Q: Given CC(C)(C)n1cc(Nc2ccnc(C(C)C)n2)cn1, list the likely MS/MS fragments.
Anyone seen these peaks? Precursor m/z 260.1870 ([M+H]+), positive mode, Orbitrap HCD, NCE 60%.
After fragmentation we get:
abundant (over 30%)	108.055	135.066	204.124
less abundant (5 to 30%)	80.049	81.044	107.060	188.093	189.101
